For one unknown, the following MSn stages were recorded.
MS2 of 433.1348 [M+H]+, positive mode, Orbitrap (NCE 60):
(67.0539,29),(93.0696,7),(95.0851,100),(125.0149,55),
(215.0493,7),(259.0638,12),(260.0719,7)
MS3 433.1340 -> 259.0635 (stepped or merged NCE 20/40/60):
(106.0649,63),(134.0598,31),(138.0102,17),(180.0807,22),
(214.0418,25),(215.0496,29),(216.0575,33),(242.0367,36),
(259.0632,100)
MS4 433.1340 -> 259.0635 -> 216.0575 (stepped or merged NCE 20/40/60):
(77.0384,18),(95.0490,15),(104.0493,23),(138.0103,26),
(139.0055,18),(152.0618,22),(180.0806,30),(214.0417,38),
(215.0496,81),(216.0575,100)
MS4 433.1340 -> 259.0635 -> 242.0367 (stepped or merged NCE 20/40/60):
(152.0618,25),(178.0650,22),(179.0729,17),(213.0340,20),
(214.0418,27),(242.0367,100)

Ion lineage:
C22H26ClN2O3S+ -(C8H14O2S)-> C14H12ClN2O+ -(CHNO)-> C13H11ClN+
C22H26ClN2O3S+ -(C8H14O2S)-> C14H12ClN2O+ -(H3N)-> C14H9ClNO+
formula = C22H25ClN2O3S
smiles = CS(=O)(=O)N(Cc1ccccc1Cl)c1ccc(C(=O)NC2CC3CCC2C3)cc1
